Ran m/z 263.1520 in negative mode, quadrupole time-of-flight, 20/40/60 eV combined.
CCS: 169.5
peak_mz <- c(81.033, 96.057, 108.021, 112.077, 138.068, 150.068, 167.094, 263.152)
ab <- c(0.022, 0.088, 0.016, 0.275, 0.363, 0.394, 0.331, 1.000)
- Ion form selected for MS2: [M-H]-
- Elemental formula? C13H20N4O2
- Product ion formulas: 167.094 C7H11N4O-; 150.068 C7H8N3O-; 138.068 C6H8N3O-; 112.077 C6H10NO-; 96.057 C4H6N3-
- Structure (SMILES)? Cn1cc(NC(=O)CCNC(=O)C2CCCC2)cn1
